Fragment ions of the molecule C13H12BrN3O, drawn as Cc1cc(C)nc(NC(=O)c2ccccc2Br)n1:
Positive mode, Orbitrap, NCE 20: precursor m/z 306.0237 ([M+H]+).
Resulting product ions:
      m/z       int       ion
-----------------------------
 125.0706     0.129
 182.9439     0.190  C7H4BrO+
 288.0131     0.118 C13H11BrN3+
 306.0236     1.000 C13H13BrN3O+
